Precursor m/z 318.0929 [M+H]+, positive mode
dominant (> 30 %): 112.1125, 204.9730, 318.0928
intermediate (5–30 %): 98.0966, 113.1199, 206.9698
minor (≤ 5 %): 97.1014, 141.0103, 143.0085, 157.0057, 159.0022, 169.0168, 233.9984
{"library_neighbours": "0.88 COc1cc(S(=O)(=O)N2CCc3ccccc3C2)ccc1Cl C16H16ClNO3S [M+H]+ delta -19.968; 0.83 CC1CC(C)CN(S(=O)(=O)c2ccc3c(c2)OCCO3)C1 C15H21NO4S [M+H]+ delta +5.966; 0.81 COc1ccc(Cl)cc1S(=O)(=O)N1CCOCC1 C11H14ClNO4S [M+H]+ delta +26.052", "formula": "C14H20ClNO3S", "smiles": "COc1cc(S(=O)(=O)N2CC(C)CC(C)C2)ccc1Cl", "instrument": "Bruker timsTOF Pro 2", "collision_energy": "20 eV", "ccs": "169.7"}
